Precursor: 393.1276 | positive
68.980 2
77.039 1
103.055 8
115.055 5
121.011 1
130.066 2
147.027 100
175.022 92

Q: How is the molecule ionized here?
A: [M+H]+
Q: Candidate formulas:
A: C19H21FN2O4S (-0.7 ppm), C22H20N2O3S (+2.2 ppm), C18H19F2N4O2P (-2.7 ppm), C15H28F3O2PS2 (-4.4 ppm); 161 CHNOPSFCl formulas within 10 ppm
Q: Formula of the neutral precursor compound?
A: C22H20N2O3S
Q: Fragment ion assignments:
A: 175.022 C10H7OS+; 147.027 C9H7S+; 115.055 C9H7+
Q: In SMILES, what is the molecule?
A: COC(=O)C(Cc1c[nH]c2ccccc12)NC(=O)c1sc2ccccc2c1C
Q: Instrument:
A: Bruker timsTOF Pro 2
Q: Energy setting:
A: 60 eV
Q: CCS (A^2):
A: 188.2
